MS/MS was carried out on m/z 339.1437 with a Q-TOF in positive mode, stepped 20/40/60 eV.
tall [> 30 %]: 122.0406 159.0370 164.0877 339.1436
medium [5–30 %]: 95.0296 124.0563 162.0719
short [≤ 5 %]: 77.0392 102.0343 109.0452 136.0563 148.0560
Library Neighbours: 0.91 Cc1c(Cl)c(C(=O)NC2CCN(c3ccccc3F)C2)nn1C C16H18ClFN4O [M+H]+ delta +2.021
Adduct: [M+H]+
Formula: C16H17F3N4O
Precursor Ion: C16H18F3N4O+
Diagnostic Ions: 109.0452 = fluorobenzyl
Smiles: Cn1nc(C(=O)NC2CCN(c3ccccc3F)C2)cc1C(F)F
